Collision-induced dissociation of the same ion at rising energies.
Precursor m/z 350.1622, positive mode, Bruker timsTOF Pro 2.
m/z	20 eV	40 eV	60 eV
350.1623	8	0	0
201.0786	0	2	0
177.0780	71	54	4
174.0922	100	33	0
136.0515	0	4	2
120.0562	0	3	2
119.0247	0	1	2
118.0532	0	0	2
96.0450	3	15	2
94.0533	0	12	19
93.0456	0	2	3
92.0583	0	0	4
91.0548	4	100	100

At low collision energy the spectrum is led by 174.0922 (C11H12NO+); at high energy, 91.0548 (C7H7+) takes over.
- How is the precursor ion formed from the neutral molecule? [M+H]+
- Exercise: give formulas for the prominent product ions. 177.0780 C8H9N4O+, 174.0922 C11H12NO+, 96.0450 C5H6NO+, 94.0533 C5H6N2+, 91.0548 C7H7+
- What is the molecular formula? C19H19N5O2
- Connectivity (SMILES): Cc1noc(-c2cccnc2NC2CC(=O)N(Cc3ccccc3)C2)n1
